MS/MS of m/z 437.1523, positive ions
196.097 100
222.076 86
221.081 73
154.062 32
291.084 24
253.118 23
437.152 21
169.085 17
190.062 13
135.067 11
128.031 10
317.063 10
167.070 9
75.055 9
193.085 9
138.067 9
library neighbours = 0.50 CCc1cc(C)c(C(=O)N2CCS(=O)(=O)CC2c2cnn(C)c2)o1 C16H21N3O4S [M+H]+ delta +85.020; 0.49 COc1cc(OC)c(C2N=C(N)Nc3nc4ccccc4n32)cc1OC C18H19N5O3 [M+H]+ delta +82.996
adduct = [M+H]+
formula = C18H23F3N2O7
fragments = 291.084 C13H14F3O4+, 222.076 C11H12NO4+, 221.081 C12H13O4+, 196.097 C10H14NO3+, 154.062 C8H10O3+
smiles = CCOC(=O)C1C(c2cc(OC)c(OC)c(OC)c2)NC(=O)N(C)C1(O)C(F)(F)F
instrument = Orbitrap ID-X
collision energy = merged NCE 20/30/60
